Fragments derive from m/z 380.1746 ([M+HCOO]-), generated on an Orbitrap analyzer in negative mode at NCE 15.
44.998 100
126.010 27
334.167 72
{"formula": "C18H26ClN3O", "rdbe": "7", "smiles": "O=C(NCC1CCN(C2CCCC2)CC1)Nc1ccccc1Cl"}
